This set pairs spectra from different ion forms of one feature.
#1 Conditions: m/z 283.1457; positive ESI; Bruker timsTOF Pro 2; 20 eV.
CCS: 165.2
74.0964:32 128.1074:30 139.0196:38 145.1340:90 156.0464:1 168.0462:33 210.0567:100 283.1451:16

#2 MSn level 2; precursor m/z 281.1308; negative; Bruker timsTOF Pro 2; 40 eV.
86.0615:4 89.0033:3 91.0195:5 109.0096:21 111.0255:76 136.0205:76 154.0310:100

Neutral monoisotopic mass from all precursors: 282.1384 from 283.1457 as [M+H]+; 282.1381 from 281.1308 as [M-H]-.
- Best-fit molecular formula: C14H19FN2O3
- Assign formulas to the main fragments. from the [M-H]- precursor, 154.0310 C7H5FNO2-; 136.0205 C7H3FNO-; 111.0255 C6H4FO-; 109.0096 C6H2FO-; 86.0615 C4H8NO-
- Enter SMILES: CCN(CC)C(=O)CCNC(=O)c1ccc(F)cc1O
